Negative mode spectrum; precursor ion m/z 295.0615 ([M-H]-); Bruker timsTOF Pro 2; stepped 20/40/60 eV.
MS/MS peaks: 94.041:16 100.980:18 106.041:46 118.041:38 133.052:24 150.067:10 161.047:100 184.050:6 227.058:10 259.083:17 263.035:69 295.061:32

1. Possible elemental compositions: C10H17F5S2 (-1.4 ppm), C18H16S2 (-1.9 ppm), C12H13ClN4O3 (+3.9 ppm), C8H14F5N2O2P (-8.5 ppm); 58 CHNOPSFCl formulas within 10 ppm
2. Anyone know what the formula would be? C12H13ClN4O3
3. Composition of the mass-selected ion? C12H12ClN4O3-
4. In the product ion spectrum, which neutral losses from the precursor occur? CH4O (methanol) to 263.035
5. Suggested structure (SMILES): C(=O)(c1ccoc1Cl)N1CC(OC)CC1c1ncn[nH]1
